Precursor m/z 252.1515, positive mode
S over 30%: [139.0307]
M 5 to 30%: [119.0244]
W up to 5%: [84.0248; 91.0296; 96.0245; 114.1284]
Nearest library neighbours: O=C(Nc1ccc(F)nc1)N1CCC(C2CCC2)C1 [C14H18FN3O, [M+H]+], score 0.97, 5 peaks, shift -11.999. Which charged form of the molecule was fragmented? [M+H]+. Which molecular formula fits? C13H18FN3O. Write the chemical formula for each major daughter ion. 139.0307 C6H4FN2O+, 119.0244 C6H3N2O+, 91.0296 C5H3N2+. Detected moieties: urea; pyridine; aryl fluoride. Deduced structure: CC1CCCCN(C(=O)Nc2ccc(F)nc2)C1. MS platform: Bruker timsTOF Pro 2. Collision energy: 40 eV. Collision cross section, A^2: 160.4.
